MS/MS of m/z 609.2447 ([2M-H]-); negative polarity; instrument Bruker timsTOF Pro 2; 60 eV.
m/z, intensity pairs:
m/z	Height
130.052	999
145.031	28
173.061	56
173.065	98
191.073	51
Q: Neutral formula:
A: C16H19NO5
Q: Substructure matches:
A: carboxylic acid; amide; benzene ring; morpholine
Q: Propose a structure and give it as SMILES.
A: C1(C(=O)O)COCCN1C(=O)Cc1ccc2c(c1)CCCO2
